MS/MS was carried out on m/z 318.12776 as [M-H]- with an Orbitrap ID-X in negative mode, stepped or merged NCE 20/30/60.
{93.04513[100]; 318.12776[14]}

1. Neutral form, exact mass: 319.1354
2. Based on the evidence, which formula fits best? C16H21N3O2S
3. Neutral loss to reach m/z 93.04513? C11H15NO2S
4. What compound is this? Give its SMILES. Cc1cc(C)c(C)c(S(=O)(=O)N2CCc3nc[nH]c3C2)c1C
5. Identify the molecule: 5-(2,3,5,6-TETRAMETHYLBENZENESULFONYL)-1H,4H,5H,6H,7H-IMIDAZO[4,5-C]PYRIDINE
